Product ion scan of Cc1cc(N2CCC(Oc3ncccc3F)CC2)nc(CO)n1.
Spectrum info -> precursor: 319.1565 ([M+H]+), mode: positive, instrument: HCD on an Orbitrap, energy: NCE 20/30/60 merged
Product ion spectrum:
66.0337 63 C4H4N+
80.0494 26 C5H6N+
82.0650 384 C5H8N+
93.0446 142 C5H5N2+
107.0603 73 C6H7N2+
114.0350 23 C5H5FNO+
152.0818 356 C7H10N3O+
188.1183 43 C11H14N3+
206.1289 999 C11H16N3O+
319.1570 329 C16H20FN4O2+
